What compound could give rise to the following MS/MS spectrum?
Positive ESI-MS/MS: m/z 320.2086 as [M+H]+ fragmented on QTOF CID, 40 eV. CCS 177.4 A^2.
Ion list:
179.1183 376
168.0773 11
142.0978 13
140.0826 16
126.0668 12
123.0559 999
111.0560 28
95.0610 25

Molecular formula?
C16H25N5O2
Give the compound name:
7-[5-ethyl-1-(2-methylpropyl)-1H-pyrazole-4-carbonyl]-octahydroimidazo[1,5-a]pyrazin-3-one
Candidate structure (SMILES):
CCc1c(C(=O)N2CCN3C(=O)NCC3C2)cnn1CC(C)C
